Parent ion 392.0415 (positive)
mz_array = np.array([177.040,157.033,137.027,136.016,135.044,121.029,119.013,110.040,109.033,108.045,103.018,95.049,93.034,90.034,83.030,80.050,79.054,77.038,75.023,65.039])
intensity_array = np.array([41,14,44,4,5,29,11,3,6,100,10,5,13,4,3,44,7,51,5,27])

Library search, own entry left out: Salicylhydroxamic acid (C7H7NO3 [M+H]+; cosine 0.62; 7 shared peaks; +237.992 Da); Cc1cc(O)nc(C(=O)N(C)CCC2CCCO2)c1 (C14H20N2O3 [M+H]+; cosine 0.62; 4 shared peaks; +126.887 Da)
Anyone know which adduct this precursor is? [M+H]+
Candidate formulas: C21H11ClFN3S (-1.0 ppm), C15H19Cl2N3OS2 (-1.1 ppm), C15H12F3NO6S (+1.2 ppm), C10H15F2N3O7S2 (+5.8 ppm); 199 CHNOPSFCl formulas within 10 ppm
Formula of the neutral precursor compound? C15H12F3NO6S
Fragment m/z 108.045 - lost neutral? C9H7F3O5S
Report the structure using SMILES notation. COc1ccc(C(=O)O)cc1S(=O)(=O)Nc1ccccc1OC(F)(F)F
Instrument: Bruker timsTOF Pro 2
Energy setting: 60 eV
Collision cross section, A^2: 188.8
